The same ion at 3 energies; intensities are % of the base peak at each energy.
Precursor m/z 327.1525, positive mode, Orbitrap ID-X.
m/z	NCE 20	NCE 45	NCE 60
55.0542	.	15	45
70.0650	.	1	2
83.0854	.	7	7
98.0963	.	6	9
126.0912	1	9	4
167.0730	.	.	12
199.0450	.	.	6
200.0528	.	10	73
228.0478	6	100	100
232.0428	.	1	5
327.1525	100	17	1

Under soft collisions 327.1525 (C19H23N2OS+) leads; under hard collisions 228.0478 (C13H10NOS+) leads.
adduct: [M+H]+
fragments: 228.0478 C13H10NOS+, 200.0528 C12H10NS+, 167.0730 C12H9N+, 55.0542 C4H7+
formula: C19H22N2OS
name: 1-[4-(2-CYCLOPROPYL-1,3-THIAZOL-4-YL)BENZOYL]AZEPANE
smiles: O=C(c1ccc(-c2csc(C3CC3)n2)cc1)N1CCCCCC1
